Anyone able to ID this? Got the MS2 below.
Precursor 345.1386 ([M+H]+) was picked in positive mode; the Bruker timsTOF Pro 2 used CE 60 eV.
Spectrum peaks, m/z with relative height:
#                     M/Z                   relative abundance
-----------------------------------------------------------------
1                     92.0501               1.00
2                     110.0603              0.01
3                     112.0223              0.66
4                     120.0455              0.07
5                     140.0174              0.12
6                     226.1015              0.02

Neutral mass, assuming [M+H]+: 345.1386 - 1.0073 = 344.1313 Da.
Tolerance 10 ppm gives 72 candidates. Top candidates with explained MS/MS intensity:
C10H20N10S2 -0.2 ppm, 100%
C17H20N4O2S +1.8 ppm, 100%
C13H20N4O7 -5.4 ppm, 100%
Both C17H20N4O2S and C10H20N10S2 account for the product ions equally. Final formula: C17H20N4O2S (+1.8 ppm, RDBE 10).
Reading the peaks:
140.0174 C6H6NOS+, loss of C11H15N3O
120.0455 C7H6NO+, loss of C10H15N3OS
112.0223 C5H6NS+, loss of C12H15N3O2
92.0501 C6H6N+, loss of C11H15N3O2S
Parts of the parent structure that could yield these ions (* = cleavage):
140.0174 *C(=O)c1cnc(CC)s1
120.0455 *C(=O)Cc1ccccn1
112.0223 *c1cnc(CC)s1
92.0501 *Cc1ccccn1
The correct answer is 1-[4-(2-ethyl-1,3-thiazole-5-carbonyl)piperazin-1-yl]-2-(pyridin-2-yl)ethan-1-one, C17H20N4O2S, SMILES CCc1ncc(C(=O)N2CCN(C(=O)Cc3ccccn3)CC2)s1.
